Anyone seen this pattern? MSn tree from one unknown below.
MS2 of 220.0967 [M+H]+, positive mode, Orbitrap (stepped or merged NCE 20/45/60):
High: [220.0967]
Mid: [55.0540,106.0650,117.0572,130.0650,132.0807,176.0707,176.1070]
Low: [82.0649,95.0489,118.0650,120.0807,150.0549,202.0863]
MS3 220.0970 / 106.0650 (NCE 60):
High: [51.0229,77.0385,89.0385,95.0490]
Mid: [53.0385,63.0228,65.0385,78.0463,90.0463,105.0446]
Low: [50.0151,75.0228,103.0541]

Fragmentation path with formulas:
C12H14NO3+, minus C5H6O3 gives C7H8N+
Q: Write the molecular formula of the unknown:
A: C12H13NO3
Q: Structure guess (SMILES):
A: O=C(O)c1ccc(N2CCCCC2=O)cc1
